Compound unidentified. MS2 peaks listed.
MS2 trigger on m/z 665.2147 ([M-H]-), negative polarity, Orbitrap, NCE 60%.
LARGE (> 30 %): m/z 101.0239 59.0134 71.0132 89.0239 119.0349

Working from [M-H]-: M = 665.2147 + 1.0073 = 666.2220 Da.
5 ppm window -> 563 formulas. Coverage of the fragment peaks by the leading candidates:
C30H34N8O8S -0.1 ppm, 100%
C24H42O21 +0.2 ppm, 100%
C43H32F2O5 +0.3 ppm, 100%
Result: C24H42O21 (+0.2 ppm, RDBE 4). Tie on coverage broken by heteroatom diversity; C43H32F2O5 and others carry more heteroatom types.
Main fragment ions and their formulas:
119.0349 C4H7O4-, loss of C20H34O17
101.0239 C4H5O3-, loss of C20H36O18
89.0239 C3H5O3-, loss of C21H36O18
71.0132 C3H3O2-, loss of C21H38O19
59.0134 C2H3O2-, loss of C22H38O19; acetate or sugar cross-ring ion
Fragment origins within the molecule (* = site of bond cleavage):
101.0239 *C(O)C(O)C(*)CO
71.0132 *C(O)C(*)CO
Into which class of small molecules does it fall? Organic oxygen compounds > Organooxygen compounds > Carbohydrates and carbohydrate conjugates
The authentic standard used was Isomaltotetraose, C24H42O21, SMILES OCC1OC(OCC2OC(OCC3OC(OCC4OC(O)C(O)C(O)C4O)C(O)C(O)C3O)C(O)C(O)C2O)C(O)C(O)C1O.
